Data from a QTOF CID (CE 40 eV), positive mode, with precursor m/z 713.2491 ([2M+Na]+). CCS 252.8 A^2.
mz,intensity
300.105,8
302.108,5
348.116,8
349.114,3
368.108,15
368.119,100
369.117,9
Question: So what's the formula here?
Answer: C18H17F2N3O2
Question: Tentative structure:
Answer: CC(c1ccccn1)N(C)C(=O)c1cc2c(OC(F)F)cccc2[nH]1
